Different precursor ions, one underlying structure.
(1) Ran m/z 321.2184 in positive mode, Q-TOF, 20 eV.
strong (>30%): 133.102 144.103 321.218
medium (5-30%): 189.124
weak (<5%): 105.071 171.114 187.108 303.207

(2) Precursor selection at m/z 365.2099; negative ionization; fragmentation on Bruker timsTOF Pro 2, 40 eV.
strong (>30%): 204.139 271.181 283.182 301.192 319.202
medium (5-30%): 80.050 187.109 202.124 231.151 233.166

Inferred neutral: 320.2111 from 321.2184 as [M+H]+; 320.2117 from 365.2099 as [M+HCOO]-
Q: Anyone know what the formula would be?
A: C18H28N2O3
Q: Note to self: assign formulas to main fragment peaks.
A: from the [M+HCOO]- precursor, 319.202 C18H27N2O3-; 301.192 C18H25N2O2-; 283.182 C18H23N2O-; 271.181 C17H23N2O-; 204.139 C13H18NO-
Q: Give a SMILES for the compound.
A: C(C)c1ccc(C(C)NC(=O)C(C)N2CC(O)CC2CO)cc1
